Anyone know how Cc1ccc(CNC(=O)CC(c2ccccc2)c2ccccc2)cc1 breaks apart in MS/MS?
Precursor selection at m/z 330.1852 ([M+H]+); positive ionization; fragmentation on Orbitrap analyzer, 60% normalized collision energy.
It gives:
S [> 30 %]: 105.069 [C8H9+]. M [5–30 %]: 79.054 [C6H7+]; 167.085 [C13H11+]. W [≤ 5 %]: 103.054 [C8H7+].
